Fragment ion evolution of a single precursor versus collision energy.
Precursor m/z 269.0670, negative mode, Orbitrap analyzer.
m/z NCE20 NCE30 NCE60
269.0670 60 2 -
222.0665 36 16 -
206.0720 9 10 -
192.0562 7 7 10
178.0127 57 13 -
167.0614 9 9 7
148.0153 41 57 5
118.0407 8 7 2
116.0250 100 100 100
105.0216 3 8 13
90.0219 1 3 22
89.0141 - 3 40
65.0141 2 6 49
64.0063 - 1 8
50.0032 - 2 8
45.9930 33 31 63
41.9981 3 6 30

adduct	[M-H]-
fragments	222.0665 C13H8N3O-; 178.0127 C6H2N4O3-; 148.0153 C6H2N3O2-; 116.0250 C6H2N3-; 90.0219 C5H2N2-; 89.0141 C5HN2-; 45.9930 NO2-
formula	C13H10N4O3
class	Organoheterocyclic compounds / Benzoxadiazoles
smiles	c1cc([N+](=O)[O-])c2nonc2c1NCc1ccccc1
